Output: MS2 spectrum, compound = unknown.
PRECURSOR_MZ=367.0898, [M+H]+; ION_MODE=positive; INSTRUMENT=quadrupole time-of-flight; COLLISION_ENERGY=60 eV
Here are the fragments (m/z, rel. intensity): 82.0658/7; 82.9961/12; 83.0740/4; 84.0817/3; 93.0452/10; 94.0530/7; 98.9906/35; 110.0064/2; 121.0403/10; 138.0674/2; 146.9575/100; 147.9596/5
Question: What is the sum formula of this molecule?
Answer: C15H18N4O3S2
Question: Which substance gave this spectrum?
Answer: 2-(pyrimidin-5-yl)-N-[(3R)-1-(thiophene-2-sulfonyl)piperidin-3-yl]acetamide
Question: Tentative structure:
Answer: O=C(Cc1cncnc1)NC1CCCN(S(=O)(=O)c2cccs2)C1
